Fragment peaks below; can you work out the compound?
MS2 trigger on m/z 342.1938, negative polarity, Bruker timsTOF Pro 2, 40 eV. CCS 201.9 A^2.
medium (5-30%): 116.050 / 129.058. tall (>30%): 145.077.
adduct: [M-H]-
neutral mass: 343.2008
formula: C18H25N5O2
rdbe: 9
groups: amide; tertiary amine; urea; benzene ring; indole; piperidine
name: 2-[4-({[(1H-indol-2-yl)methyl]carbamoyl}amino)piperidin-1-yl]-N-methylacetamide
smiles: O=C(NCc1cc2ccccc2[nH]1)NC1CCN(CC(=O)NC)CC1
